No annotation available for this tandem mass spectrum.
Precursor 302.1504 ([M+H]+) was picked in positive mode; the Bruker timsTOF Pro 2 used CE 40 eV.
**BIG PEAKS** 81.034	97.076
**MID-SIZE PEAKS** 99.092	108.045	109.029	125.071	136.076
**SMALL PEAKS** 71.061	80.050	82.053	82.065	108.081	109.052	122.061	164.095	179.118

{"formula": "C16H19N3O3", "smiles": "c1cc(C(=O)N2CCNC(C)C2)oc1Cn1ccccc1=O", "name": "1-{[5-(3-methylpiperazine-1-carbonyl)furan-2-yl]methyl}-1,2-dihydropyridin-2-one"}
